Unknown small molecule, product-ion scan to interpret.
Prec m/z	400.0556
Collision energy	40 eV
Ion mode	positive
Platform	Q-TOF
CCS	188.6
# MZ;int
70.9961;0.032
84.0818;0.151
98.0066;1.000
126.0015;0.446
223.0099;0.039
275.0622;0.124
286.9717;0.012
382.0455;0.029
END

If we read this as [M+H]+, the neutral should be 400.0556 - 1.0073 = 399.0483 Da.
Mass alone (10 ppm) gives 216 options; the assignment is C16H18ClN3O3S2, error +1.3 ppm, RDBE 9.
Subformula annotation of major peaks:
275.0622 C11H16ClN2O2S+, loss of C5H3NOS
223.0099 C10H8ClN2S+, loss of C6H11NO3S
126.0015 C5H4NOS+, loss of C11H15ClN2O2S
98.0066 C4H4NS+, loss of C12H15ClN2O3S
84.0818 C5H10N+, loss of C11H9ClN2O3S2; tetrahydropyridinium (piperidine type)
Here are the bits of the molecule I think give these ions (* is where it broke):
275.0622 *Nc1ccc(Cl)c(S(=O)(=O)N2CCCCC2)c1
126.0015 *C(=O)Cc1cscn1
98.0066 *Cc1cscn1
84.0818 *N1CCCCC1
Everything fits O=C(Cc1cscn1)Nc1ccc(Cl)c(S(=O)(=O)N2CCCCC2)c1, a C16H18ClN3O3S2 molecule.
